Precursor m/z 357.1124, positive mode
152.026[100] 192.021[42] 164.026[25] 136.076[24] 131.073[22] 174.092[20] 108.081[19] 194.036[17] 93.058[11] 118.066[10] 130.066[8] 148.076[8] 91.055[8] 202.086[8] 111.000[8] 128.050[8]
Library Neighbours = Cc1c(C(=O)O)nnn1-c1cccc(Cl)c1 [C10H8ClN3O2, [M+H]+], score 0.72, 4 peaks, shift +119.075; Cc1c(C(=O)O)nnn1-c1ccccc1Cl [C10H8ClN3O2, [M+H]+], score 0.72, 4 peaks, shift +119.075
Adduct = [M+H]+
Formula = C18H17ClN4O2
Fragments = 136.076 C8H10NO+, 131.073 C9H9N+, 108.081 C7H10N+
Diagnostic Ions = 91.055 = benzyl/tropylium
Rdbe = 12
Smiles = CCc1ccc(O)c(NC(=O)c2nnn(-c3ccccc3Cl)c2C)c1
Instrument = Bruker timsTOF Pro 2
Collision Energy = 40 eV
Ccs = 187.5
